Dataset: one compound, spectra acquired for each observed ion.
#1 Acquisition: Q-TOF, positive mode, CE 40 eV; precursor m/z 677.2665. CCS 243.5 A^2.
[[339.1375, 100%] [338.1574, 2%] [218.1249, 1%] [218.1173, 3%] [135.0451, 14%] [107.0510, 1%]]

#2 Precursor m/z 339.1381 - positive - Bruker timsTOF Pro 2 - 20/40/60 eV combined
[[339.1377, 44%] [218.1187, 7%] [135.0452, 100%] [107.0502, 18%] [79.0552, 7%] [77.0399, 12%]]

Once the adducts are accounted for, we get 338.1296 from 677.2665 as [2M+H]+; 338.1308 from 339.1381 as [M+H]+.
Question: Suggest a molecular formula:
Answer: C16H22N2O4S
Question: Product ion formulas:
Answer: from the [2M+H]+ precursor, 339.1375 C16H23N2O4S+; 218.1173 C13H16NO2+; 135.0451 C8H7O2+
Question: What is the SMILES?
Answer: O=S1(=O)CCCN1C1CCCN(C(=O)c2ccc(C)c(O)c2)C1
